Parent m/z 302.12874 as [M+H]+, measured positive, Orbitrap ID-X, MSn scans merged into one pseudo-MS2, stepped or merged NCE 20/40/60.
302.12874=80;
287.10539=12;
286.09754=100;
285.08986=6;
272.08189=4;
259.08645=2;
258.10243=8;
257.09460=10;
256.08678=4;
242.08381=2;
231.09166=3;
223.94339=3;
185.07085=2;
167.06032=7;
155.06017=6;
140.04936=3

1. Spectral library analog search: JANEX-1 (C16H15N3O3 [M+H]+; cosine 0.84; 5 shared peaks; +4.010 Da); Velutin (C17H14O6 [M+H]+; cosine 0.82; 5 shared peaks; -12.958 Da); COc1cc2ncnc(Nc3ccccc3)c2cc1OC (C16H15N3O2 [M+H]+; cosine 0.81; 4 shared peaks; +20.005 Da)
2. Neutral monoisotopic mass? 301.1215
3. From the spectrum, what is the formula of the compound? C19H15N3O
4. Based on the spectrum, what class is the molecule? Organoheterocyclic compounds > Diazanaphthalenes
5. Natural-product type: Alkaloids > Tryptophan alkaloids
6. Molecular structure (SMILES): CN1C2=C3N=c4ccccc4=C3CCN2C(=O)c2ccccc21
7. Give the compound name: Dehydroevodiamine
